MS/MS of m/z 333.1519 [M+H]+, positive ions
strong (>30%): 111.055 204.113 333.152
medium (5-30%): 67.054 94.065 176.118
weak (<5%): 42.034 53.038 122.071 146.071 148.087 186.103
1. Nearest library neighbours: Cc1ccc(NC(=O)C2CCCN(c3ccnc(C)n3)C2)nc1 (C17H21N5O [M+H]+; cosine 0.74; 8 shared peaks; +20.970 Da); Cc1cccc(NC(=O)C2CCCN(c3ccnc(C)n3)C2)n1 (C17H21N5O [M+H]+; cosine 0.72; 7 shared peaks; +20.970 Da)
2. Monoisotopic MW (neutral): 332.1449
3. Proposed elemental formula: C17H18F2N4O
4. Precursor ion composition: C17H19F2N4O+
5. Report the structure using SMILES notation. Cc1ccc(N2CCCC(C(=O)Nc3ccc(F)cc3F)C2)nn1
6. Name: N-(2,4-difluorophenyl)-1-(6-methylpyridazin-3-yl)piperidine-3-carboxamide
7. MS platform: Orbitrap ID-X
8. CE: NCE 20/30/60 merged
